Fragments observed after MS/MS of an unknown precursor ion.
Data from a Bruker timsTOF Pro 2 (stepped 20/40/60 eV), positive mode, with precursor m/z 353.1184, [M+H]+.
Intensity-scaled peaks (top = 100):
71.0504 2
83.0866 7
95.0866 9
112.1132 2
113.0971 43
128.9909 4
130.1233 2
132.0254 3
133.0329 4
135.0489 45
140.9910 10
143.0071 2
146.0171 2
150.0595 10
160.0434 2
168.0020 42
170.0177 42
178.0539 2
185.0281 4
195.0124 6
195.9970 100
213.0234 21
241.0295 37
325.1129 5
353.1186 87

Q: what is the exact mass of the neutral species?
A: 352.1102
Q: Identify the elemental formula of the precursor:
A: C16H19ClFN4O2+
Q: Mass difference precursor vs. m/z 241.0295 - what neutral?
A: C7H12O
Q: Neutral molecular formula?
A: C16H18ClFN4O2
Q: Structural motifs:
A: amide, benzene ring, aryl fluoride, aryl chloride
Q: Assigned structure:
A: CCCC1(NC(=O)c2cn(-c3cccc(Cl)c3F)nn2)CCOC1
